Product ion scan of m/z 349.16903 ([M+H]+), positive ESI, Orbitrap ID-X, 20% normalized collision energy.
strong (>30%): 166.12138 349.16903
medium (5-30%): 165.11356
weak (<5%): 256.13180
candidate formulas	C17H24N4O2S (-0.7 ppm), C11H23F3N4O5 (-0.9 ppm), C17H21F5N2 (-2.1 ppm), C12H27F3N4S2 (-3.4 ppm), C14H25FN4O3S (-4.0 ppm); 27 CHNOPSFCl formulas within 5 ppm
formula	C17H24N4O2S
fragments	166.12138 C8H14N4+; 165.11356 C8H13N4+
smiles	Cc1cc(C)c(S(=O)(=O)Nc2c(C)nc(N(C)C)nc2C)cc1C
